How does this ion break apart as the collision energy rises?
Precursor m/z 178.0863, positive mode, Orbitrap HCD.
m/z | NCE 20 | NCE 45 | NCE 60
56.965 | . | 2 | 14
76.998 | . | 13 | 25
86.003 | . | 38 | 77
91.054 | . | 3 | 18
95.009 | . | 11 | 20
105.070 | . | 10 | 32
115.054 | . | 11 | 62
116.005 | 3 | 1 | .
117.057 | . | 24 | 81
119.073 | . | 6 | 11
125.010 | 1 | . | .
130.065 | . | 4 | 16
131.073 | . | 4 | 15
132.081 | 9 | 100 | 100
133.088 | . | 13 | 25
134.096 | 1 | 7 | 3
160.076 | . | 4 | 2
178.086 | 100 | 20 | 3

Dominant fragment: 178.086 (C10H12NO2+) at low energy, 132.081 (C9H10N+) at high energy.
{"adduct": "[M+H]+", "formula": "C10H11NO2", "smiles": "O=C(O)Cc1ccc2c(c1)NCC2"}
